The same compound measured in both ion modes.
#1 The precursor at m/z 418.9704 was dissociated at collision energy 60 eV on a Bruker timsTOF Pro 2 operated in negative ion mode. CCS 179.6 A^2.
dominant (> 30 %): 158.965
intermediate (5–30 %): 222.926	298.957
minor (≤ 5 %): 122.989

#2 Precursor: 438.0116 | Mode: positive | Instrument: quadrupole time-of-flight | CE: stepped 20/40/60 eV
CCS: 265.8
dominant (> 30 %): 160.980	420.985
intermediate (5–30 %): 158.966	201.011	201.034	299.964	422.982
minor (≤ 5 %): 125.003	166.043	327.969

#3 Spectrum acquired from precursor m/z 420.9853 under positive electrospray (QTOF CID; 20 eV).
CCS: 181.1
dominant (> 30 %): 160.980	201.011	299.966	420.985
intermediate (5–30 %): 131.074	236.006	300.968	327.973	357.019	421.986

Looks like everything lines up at 419.9777 from 418.9704 as [M-H]-, 419.9778 from 438.0116 as [M+NH4]+, 419.9780 from 420.9853 as [M+H]+ neutral.
formula: C15H14Cl2N2O4S2
fragments: from the [M+H]+ precursor, 299.966 C12H8Cl2NO2S+
smiles: O=S(=O)(Nc1cc(Cl)ccc1Cl)c1cccc(S(=O)(=O)NC2CC2)c1
name: N1-cyclopropyl-N3-(2,5-dichlorophenyl)benzene-1,3-disulfonamide
